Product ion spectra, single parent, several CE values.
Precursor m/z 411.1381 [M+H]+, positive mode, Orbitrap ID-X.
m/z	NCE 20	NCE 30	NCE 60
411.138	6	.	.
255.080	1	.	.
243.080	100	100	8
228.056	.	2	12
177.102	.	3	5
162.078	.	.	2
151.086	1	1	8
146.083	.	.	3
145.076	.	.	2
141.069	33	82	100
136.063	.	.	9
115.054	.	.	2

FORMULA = C22H22N2O4S
SMILES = c12ccccc1cccc2CC(=O)Nc1cc(N2CCCS2(=O)=O)ccc1OC
